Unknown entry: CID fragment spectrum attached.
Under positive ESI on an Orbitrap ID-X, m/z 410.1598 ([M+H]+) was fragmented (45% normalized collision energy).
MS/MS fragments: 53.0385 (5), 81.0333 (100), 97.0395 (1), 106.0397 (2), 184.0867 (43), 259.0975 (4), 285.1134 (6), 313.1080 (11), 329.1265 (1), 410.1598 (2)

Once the [M+H]+ adduct is accounted for, M = 410.1598 - 1.0073 = 409.1525 Da.
The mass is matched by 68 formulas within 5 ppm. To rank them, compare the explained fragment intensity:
C16H23N7O4S -1.7 ppm, 100%
C24H19N5O2 -3.3 ppm, 100%
C17H24N5O5P +2.5 ppm, 98%
C18H24ClN5O4 +2.1 ppm, 94%
Tied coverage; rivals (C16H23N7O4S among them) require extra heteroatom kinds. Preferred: C24H19N5O2, -3.3 ppm, RDBE 18.
Proposed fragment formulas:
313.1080 C19H13N4O+, loss of C5H7NO
285.1134 C18H13N4+, loss of C6H7NO2
81.0333 C5H5O+, loss of C19H15N5O
53.0385 C4H5+, loss of C20H15N5O2
Fragmentation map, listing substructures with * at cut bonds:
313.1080 *C(=O)c1cccc(Nc2c(-c3ccccc3)nc3cnccn23)c1
285.1134 *c1cccc(Nc2c(-c3ccccc3)nc3cnccn23)c1
81.0333 *Cc1ccco1
Compound: N-[(FURAN-2-YL)METHYL]-3-({2-PHENYLIMIDAZO[1,2-A]PYRAZIN-3-YL}AMINO)BENZAMIDE. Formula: C24H19N5O2. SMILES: O=C(NCc1ccco1)c1cccc(Nc2c(-c3ccccc3)nc3cnccn23)c1.
